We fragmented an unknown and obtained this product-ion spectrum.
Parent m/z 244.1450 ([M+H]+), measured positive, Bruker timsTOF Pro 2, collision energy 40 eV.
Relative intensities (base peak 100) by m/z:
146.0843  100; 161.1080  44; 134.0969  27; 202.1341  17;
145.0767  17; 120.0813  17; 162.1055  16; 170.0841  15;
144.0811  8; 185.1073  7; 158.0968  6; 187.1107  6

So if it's [M+H]+, the molecule itself is 244.1450 - 1.0073 = 243.1377 Da.
There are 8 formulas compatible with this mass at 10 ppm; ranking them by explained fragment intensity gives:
C14H17N3O +2.3 ppm, 100%
C7H14FN9 +8.7 ppm, 94%
C11H18FN3O2 -2.4 ppm, 21%
C12H22NO2P -4.5 ppm, 21%
C6H19ClFN7 +1.1 ppm, 16%
With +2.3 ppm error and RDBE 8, C14H17N3O fits the fragments better than the alternatives.
Major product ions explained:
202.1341 C12H16N3+, loss of ketene (C2H2O)
185.1073 C12H13N2+, loss of C2H5NO
170.0841 C11H10N2+, loss of C3H8NO
Substructures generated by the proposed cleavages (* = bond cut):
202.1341 *Nc1cc(C)nn1-c1ccc(C)cc1C
185.1073 *c1cc(C)nn1-c1ccc(C)cc1C
Spectrum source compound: c1(C)ccc(-n2nc(C)cc2NC(C)=O)c(C)c1, C14H17N3O.
